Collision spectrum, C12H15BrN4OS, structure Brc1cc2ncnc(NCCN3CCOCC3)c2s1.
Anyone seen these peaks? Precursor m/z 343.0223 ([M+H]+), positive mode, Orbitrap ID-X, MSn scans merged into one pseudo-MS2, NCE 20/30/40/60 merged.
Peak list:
44.0495 (Intensität 183) "C2H6N+"
106.9824 (Intensität 31)
114.0913 (Intensität 23) "C6H12NO+"
133.9933 (Intensität 31) "C6H2N2S+"
176.0278 (Intensität 199) "C8H6N3S+"
177.0356 (Intensität 80) "C8H7N3S+"
212.9118 (Intensität 165) "C6H2BrN2S+"
255.9538 (Intensität 1000) "C8H7BrN3S+"
343.0224 (Intensität 150) "C12H16BrN4OS+"
